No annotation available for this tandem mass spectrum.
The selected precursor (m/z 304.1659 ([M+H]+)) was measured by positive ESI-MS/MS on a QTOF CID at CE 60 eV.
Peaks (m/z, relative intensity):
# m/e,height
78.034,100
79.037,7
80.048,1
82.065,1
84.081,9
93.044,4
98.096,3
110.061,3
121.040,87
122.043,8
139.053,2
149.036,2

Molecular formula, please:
C16H21N3O3
Structure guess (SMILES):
NC(=O)c1ccc(C(=O)N2CCCC(OCC3CC3)C2)nc1
